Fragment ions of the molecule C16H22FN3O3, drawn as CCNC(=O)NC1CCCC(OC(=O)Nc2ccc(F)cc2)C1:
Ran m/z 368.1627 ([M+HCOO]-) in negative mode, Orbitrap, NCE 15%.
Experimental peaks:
intense (30-100%): 185.1280. moderate (5-30%): 322.1552.
